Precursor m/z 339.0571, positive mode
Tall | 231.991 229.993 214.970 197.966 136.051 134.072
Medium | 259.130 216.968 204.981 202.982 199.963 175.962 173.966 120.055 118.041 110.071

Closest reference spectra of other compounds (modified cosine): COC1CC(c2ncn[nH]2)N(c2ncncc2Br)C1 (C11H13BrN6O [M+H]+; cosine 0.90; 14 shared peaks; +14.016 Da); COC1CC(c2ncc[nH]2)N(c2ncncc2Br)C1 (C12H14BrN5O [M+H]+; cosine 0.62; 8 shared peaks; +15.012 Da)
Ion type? [M+H]+
Monoisotopic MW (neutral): 338.0491
Which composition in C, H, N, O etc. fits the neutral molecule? C12H15BrN6O
Which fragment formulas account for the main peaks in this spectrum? 259.130 C12H15N6O+, 229.993 C7H9BrN3O+, 197.966 C6H5BrN3+, 173.966 C4H5BrN3+, 136.051 C6H6N3O+, 134.072 C7H8N3+, 120.055 C6H6N3+, 118.041 C6H4N3+
Can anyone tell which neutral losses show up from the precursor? BrH (hydrogen bromide) to 259.130
Structure, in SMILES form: COC1CC(c2nc(C)n[nH]2)N(c2ncncc2Br)C1
What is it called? 5-bromo-4-[(2S,4R)-4-methoxy-2-(3-methyl-1H-1,2,4-triazol-5-yl)pyrrolidin-1-yl]pyrimidine
Instrument: Bruker timsTOF Pro 2
Energy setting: 40 eV
CCS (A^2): 165.5
